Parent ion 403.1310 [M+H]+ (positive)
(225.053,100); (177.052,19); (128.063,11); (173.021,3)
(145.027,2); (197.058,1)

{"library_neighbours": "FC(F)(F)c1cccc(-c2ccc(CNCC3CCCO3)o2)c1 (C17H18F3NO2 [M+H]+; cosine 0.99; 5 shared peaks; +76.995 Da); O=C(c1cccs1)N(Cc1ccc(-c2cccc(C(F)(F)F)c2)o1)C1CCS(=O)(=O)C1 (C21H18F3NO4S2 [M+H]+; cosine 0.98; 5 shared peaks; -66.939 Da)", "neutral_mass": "402.1225", "formula": "C18H21F3N2O3S", "smiles": "CS(=O)(=O)N1CCCC(NCc2ccc(-c3ccc(C(F)(F)F)cc3)o2)C1", "instrument": "Bruker timsTOF Pro 2", "collision_energy": "20/40/60 eV combined", "ccs": "264.1"}
